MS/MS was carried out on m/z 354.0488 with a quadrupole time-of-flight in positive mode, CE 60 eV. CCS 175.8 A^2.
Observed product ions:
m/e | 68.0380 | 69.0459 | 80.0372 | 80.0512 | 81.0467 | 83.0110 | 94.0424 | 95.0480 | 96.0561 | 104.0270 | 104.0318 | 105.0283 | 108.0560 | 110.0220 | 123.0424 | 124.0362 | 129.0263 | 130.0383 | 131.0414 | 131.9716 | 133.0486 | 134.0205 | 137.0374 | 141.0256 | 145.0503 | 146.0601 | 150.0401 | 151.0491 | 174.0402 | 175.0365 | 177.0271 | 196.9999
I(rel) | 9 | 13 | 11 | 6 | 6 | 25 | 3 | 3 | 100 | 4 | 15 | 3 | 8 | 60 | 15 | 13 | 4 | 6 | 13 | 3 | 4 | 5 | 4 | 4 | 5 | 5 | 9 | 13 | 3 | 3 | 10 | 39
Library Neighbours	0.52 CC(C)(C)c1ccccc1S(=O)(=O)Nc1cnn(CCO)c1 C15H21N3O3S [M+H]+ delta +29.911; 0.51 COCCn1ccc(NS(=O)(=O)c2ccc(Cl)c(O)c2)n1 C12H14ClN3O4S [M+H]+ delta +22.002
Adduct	[M+H]+
Neutral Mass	353.0406
Formula	C10H10F3N5O4S
Fragments	134.0205 C5H3F3N+, 131.0414 C5H5F2N2+, 108.0560 C5H6N3+, 96.0561 C4H6N3+, 83.0110 C2H2F3+, 80.0372 C4H4N2+, 69.0459 C3H5N2+, 68.0380 C3H4N2+
Smiles	Cn1ncc(NS(=O)(=O)c2cnn(CC(F)(F)F)c2)c1C(=O)O
Name	1-methyl-4-[1-(2,2,2-trifluoroethyl)-1H-pyrazole-4-sulfonamido]-1H-pyrazole-5-carboxylic acid
